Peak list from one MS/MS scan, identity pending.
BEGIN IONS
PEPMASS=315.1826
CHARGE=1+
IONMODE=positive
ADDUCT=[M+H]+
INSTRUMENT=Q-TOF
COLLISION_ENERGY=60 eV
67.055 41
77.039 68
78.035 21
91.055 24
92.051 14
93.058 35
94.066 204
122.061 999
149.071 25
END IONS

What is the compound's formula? C17H22N4O2. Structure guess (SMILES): Cc1nnc(C2CC23CCN(C(=O)c2ccc(C)n2C)CC3)o1.
